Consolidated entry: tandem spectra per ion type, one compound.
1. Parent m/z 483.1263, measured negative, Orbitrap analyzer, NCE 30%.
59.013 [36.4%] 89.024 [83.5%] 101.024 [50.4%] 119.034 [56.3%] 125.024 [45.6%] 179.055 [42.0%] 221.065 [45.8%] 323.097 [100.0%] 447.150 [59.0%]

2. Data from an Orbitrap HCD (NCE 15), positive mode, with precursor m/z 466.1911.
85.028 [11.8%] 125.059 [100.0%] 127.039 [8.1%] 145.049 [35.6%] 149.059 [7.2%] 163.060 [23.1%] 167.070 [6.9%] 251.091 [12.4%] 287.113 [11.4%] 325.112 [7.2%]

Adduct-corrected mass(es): 448.1569 from 483.1263 as [M+Cl]-, 448.1573 from 466.1911 as [M+NH4]+.
Formula: C19H28O12
Fragments: from the [M+Cl]- precursor, 447.150 C19H27O12-; 323.097 C12H19O10-; 119.034 C4H7O4-; 101.024 C4H5O3-; 89.024 C3H5O3-
Smiles: Cc1cc(O)cc(OC2OC(COC3OC(CO)C(O)C(O)C3O)C(O)C(O)C2O)c1
Name: Orcinol gentiobioside
Reported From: Curculigo orchioides, Curculigo breviscapa
